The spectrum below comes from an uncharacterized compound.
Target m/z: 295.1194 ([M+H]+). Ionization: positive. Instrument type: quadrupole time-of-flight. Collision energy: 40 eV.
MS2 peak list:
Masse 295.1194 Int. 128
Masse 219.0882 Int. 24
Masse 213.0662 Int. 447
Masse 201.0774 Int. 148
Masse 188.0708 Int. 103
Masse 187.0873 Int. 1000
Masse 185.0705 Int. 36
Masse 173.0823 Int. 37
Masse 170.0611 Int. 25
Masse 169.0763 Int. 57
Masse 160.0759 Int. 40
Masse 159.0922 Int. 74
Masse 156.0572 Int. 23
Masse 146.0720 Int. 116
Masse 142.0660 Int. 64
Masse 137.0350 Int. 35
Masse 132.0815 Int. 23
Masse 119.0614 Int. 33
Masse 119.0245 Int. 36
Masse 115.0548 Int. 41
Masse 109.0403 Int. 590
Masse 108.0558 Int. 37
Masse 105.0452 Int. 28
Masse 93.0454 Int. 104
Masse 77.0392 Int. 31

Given [M+H]+, one obtains M = 295.1194 - 1.0073 = 294.1121 Da.
Taking C16H14N4O2 from the 32 candidates at 10 ppm (+1.5 ppm error, RDBE 12).
Observed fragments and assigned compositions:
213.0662 C12H9N2O2+, loss of C4H6N2
201.0774 C10H9N4O+, loss of C6H6O
187.0873 C11H11N2O+, loss of C5H4N2O
173.0823 C9H9N4+, loss of C7H6O2
169.0763 C11H9N2+, loss of C5H6N2O2
159.0922 C10H11N2+, loss of C6H4N2O2
142.0660 C10H8N+, loss of C6H7N3O2
109.0403 C5H5N2O+, loss of C11H10N2O
93.0454 C5H5N2+, loss of C11H10N2O2
Substructures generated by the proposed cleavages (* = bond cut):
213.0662 *C(=O)Nc1ccc(Oc2ccccc2)nc1
201.0774 *c1ccc(NC(=O)c2cn[nH]c2C)cn1
187.0873 *Nc1ccc(Oc2ccccc2)nc1
109.0403 *C(=O)c1cn[nH]c1C
Confirmed: Cc1[nH]ncc1C(=O)Nc1ccc(Oc2ccccc2)nc1 (C16H14N4O2).
